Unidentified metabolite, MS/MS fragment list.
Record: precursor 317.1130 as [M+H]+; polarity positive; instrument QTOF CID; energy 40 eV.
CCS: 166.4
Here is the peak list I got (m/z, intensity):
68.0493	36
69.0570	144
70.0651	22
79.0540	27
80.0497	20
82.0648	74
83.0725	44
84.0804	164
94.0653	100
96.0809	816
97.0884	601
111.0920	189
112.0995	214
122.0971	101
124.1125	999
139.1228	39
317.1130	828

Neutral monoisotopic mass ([M+H]+): 317.1130 - 1.0073 = 316.1057 Da
Formula: C14H18F2N2O2S, +0.1 ppm, RDBE 6 (one of 59 candidates at 10 ppm).
Consistent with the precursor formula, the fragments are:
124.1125 C8H14N+, loss of C6H5F2NO2S
112.0995 C6H12N2+, loss of C8H7F2O2S
111.0920 C6H11N2+, loss of C8H8F2O2S
97.0884 C6H11N+, loss of C8H8F2NO2S
96.0809 C6H10N+, loss of C8H9F2NO2S
94.0653 C6H8N+, loss of C8H11F2NO2S
84.0804 C5H10N+, loss of C9H9F2NO2S; tetrahydropyridinium (piperidine type)
82.0648 C5H8N+, loss of C9H11F2NO2S
69.0570 C4H7N+, loss of C10H12F2NO2S
Cleavage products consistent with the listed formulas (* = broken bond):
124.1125 *C1CCN2CCCCC12
97.0884 *CN1CCCCC1*
96.0809 *CN1CCCCC1*
94.0653 *CN1CCCCC1*
We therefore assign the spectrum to O=S(=O)(NC1CCN2CCCCC12)c1cc(F)ccc1F, a compound of formula C14H18F2N2O2S.
